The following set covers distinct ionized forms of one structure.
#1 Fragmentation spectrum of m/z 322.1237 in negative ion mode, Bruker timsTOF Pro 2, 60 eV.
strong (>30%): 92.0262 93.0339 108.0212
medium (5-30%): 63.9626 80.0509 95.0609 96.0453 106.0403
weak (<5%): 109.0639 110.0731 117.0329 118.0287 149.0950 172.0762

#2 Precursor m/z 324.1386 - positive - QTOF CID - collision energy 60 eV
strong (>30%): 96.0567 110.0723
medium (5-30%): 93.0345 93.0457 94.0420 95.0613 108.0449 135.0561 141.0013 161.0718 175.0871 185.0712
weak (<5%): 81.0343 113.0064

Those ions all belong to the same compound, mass 323.1310 from 322.1237 as [M-H]-, 323.1313 from 324.1386 as [M+H]+.
Q: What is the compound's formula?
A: C15H21N3O3S
Q: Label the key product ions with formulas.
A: from the [M-H]- precursor, 95.0609 C5H7N2-; 93.0339 C6H5O-; 92.0262 C4H2N3-; 80.0509 C5H6N-; 63.9626 O2S-
Q: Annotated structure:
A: Cc1n[nH]c(NS(=O)(=O)c2ccc(OCC(C)C)cc2)c1C
Q: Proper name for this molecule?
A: N-(3,4-dimethyl-1H-pyrazol-5-yl)-4-(2-methylpropoxy)benzene-1-sulfonamide
